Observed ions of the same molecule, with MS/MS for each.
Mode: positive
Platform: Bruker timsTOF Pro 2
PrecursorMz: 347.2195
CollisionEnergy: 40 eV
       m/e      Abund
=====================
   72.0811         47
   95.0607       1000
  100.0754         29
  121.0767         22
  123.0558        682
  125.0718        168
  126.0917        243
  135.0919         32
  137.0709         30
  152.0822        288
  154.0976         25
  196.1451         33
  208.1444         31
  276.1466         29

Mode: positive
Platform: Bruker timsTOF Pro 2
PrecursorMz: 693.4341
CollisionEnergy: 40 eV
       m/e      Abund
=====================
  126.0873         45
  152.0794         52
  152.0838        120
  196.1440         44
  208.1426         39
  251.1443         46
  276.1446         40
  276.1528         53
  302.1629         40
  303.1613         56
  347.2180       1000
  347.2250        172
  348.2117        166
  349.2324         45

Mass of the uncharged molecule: 346.2122 from 347.2195 as [M+H]+, 346.2134 from 693.4341 as [2M+H]+.
Q: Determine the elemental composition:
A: C17H26N6O2
Q: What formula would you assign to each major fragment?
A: from the [2M+H]+ precursor, 347.2180 C17H27N6O2+, 302.1629 C15H20N5O2+, 276.1446 C13H18N5O2+, 196.1440 C10H18N3O+, 152.0838 C7H10N3O+
Q: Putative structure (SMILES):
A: CCN1CCOC(CNC(=O)Cc2nc[nH]c2C)C1c1ccnn1C
